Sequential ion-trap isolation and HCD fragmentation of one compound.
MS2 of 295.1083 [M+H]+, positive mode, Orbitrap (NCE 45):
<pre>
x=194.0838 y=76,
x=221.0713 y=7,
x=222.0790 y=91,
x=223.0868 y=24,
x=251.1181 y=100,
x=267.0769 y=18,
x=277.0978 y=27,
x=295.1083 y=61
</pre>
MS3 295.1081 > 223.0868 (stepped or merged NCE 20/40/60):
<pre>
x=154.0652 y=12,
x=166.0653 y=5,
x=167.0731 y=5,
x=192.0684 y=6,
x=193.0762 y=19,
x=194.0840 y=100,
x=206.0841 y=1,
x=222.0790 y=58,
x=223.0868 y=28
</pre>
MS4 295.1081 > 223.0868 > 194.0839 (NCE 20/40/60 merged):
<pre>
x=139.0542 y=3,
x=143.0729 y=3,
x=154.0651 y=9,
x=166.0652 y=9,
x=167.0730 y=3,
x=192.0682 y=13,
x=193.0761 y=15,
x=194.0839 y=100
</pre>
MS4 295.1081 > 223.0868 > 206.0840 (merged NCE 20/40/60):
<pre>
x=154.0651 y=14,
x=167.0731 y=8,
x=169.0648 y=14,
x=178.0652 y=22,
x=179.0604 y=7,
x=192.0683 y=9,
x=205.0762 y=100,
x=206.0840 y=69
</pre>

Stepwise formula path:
C17H15N2O3+ -(C3H4O2)-> C14H11N2O+ -(CHO)-> C13H10N2+
C17H15N2O3+ -(C3H4O2)-> C14H11N2O+ -(HO)-> C14H10N2+
Formula	C17H14N2O3
Smiles	CCn1cc(C(=O)O)c(=O)c2ccc(-c3ccncc3)cc21
Name	Rosoxacin
